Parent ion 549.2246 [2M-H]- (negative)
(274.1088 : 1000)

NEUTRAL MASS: 275.1158
FORMULA: C15H17NO4
FRAGMENTS: 274.1088 C15H16NO4-
INSTRUMENT: Bruker timsTOF Pro 2
COLLISION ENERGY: 20 eV
CCS: 221.0
